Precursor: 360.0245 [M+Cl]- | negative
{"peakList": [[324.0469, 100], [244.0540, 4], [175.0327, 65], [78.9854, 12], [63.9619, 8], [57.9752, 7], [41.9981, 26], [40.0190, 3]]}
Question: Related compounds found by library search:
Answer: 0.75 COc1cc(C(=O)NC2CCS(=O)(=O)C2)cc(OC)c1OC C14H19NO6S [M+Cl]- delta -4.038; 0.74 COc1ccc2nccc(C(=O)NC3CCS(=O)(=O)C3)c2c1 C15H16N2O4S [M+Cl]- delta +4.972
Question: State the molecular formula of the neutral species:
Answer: C13H15N3O3S2
Question: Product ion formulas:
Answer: 324.0469 C13H14N3O3S2-, 78.9854 CH3O2S-, 63.9619 O2S-, 57.9752 CNS-, 41.9981 CNO-
Question: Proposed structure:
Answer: CS(=O)(=O)CCNC(=O)Nc1cc(-c2ccccc2)ns1
Question: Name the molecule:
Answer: 3-(2-methanesulfonylethyl)-1-(3-phenyl-1,2-thiazol-5-yl)urea
Question: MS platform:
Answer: Orbitrap ID-X, MSn scans merged into one pseudo-MS2
Question: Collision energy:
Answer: NCE 15/20/40/60 merged
